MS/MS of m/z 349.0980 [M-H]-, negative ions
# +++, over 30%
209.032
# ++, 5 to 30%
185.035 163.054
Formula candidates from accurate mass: C15H18N4O4S (+1.1 ppm), C7H18Cl2F2N10 (-2.4 ppm), C16H14N8S (-2.7 ppm), C13H20FN2O6P (+2.8 ppm), C13H23N2O5PS (-3.6 ppm); 56 CHNOPSFCl formulas within 5 ppm
Empirical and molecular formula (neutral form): C15H18N4O4S
Instrument: Orbitrap ID-X
Collision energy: NCE 30%
